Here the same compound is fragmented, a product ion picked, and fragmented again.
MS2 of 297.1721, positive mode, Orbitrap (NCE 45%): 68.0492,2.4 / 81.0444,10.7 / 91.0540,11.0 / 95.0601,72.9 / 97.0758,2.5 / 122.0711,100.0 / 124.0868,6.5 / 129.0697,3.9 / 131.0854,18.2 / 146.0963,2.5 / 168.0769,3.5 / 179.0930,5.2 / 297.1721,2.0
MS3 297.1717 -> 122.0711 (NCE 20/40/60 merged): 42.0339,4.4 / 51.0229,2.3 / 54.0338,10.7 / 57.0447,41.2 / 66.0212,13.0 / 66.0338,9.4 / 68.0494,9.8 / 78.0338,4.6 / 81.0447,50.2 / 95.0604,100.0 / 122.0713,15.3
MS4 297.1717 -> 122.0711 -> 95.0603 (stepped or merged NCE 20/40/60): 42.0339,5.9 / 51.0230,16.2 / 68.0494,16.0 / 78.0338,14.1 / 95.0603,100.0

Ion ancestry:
C17H21N4O+ -(C11H13NO)-> C6H8N3+ -(CHN)-> C5H7N2+
1. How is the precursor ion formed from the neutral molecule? [M+H]+
2. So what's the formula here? C17H20N4O
3. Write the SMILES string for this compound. C(=O)(c1cc(C)nc(NC)n1)N1CCC(c2ccccc2)C1
